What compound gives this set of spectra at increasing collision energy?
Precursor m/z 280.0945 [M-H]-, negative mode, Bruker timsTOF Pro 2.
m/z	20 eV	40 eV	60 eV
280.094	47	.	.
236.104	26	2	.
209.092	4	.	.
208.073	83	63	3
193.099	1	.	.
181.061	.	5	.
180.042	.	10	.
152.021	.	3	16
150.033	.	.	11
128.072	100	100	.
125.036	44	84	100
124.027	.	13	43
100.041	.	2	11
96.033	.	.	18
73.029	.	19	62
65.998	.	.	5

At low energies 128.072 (C6H10NO2-) dominates the spectrum; 125.036 (C5H5N2O2-) does so at high energies.
1. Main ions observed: 236.104 C11H14N3O3-, 208.073 C9H10N3O3-, 152.021 C6H4N2O3-, 128.072 C6H10NO2-, 125.036 C5H5N2O2-, 100.041 C4H6NO2-, 96.033 C4H4N2O-, 73.029 C3H5O2-
2. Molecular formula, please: C12H15N3O5
3. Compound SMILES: CC(C(=O)O)N(C(=O)c1c[nH]c(=O)n(C)c1=O)C1CC1
4. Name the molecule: 2-[N-cyclopropyl-1-(3-methyl-2,4-dioxo-1,2,3,4-tetrahydropyrimidin-5-yl)formamido]propanoic acid
